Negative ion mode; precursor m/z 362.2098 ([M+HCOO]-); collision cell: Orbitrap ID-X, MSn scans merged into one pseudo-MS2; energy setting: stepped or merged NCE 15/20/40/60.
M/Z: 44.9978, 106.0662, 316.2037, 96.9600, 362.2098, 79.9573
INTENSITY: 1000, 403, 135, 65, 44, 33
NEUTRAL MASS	317.2103
FORMULA	C18H27N3O2
NEUTRAL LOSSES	CH2O2 (formic acid from the adduct) to 316.2037
RDBE	7
SMILES	Cc1cccc(NC(=O)NC2CCN(CC3CCOC3)CC2)c1
